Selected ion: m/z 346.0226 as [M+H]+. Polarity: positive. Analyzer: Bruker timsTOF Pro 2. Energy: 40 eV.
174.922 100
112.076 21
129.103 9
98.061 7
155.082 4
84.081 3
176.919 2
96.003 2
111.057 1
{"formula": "C12H16BrN3O2S", "fragments": "174.922 C5H4BrS+, 129.103 C6H13N2O+, 112.076 C6H10NO+", "smiles": "CN1CC(NC(=O)NCc2ccsc2Br)CCC1=O"}
